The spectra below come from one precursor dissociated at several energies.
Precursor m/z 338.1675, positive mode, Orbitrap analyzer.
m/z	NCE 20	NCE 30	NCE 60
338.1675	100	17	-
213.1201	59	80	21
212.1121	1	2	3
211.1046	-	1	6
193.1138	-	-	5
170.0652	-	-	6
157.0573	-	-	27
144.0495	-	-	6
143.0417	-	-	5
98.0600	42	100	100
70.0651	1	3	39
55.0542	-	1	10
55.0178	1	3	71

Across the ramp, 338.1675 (C17H22F2N3O2+) is the base peak at the low end and 98.0600 (C5H8NO+) at the high end.
{"adduct": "[M+H]+", "fragments": "213.1201 C11H15F2N2+; 157.0573 C7H7F2N2+; 98.0600 C5H8NO+; 70.0651 C4H8N+; 55.0542 C4H7+; 55.0178 C3H3O+", "formula": "C17H21F2N3O2", "smiles": "O=C1CCCC(C(=O)Nc2cc(F)c(F)cc2N2CCCCC2)N1"}
